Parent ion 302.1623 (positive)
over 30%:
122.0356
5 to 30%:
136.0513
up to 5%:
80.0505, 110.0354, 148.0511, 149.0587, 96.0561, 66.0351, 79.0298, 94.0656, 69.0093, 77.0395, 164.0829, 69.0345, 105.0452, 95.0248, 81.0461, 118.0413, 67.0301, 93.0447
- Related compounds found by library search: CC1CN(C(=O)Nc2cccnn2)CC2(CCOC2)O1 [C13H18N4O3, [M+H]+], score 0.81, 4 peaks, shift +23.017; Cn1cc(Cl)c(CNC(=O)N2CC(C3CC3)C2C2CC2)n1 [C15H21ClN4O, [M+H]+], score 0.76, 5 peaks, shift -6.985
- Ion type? [M+H]+
- Which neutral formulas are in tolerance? C9H21F2N5O4 (-3.8 ppm), C15H19N5O2 (+3.8 ppm), C10H19F4N5O (+8.1 ppm); 22 CHNOPSFCl formulas within 10 ppm
- Suggest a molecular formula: C15H19N5O2
- Assign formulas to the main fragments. 148.0511 C7H6N3O+; 136.0513 C6H6N3O+; 122.0356 C5H4N3O+; 110.0354 C4H4N3O+; 80.0505 C5H6N+
- SMILES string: Cc1noc(C2CC2)c1NC(=O)Nc1cc(C2CC2C)n[nH]1
- MS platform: Bruker timsTOF Pro 2
- Energy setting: 60 eV
- CCS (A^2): 179.7
